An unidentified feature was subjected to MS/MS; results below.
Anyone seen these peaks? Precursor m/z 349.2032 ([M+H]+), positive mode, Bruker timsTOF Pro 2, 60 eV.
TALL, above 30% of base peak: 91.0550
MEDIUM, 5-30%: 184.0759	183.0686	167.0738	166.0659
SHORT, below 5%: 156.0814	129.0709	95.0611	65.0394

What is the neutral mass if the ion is [M+H]+? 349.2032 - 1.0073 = 348.1959 Da.
32 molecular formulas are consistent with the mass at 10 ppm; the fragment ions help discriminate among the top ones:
C18H25FN4O2 -0.7 ppm, 94%
C19H29N2O2P -2.1 ppm, 96%
C21H24N4O +2.6 ppm, 99%
C11H22F2N10O +3.8 ppm, 94%
C18H28N4OS -7.1 ppm, 94%
Fragment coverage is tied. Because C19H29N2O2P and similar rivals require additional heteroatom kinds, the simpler C21H24N4O is chosen (+2.6 ppm; RDBE 12).
Explaining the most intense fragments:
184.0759 C12H10NO+, loss of C9H15N3
167.0738 C12H9N+, loss of C9H16N3O
166.0659 C12H8N+, loss of C9H17N3O
91.0550 C7H7+, loss of C14H18N4O; benzyl/tropylium
Conclusion: 1-(1-benzyl-1H-pyrrole-2-carbonyl)-3-(4-methyl-1H-pyrazol-1-yl)piperidine, C21H24N4O, Cc1cnn(C2CCCN(C(=O)c3cccn3Cc3ccccc3)C2)c1.
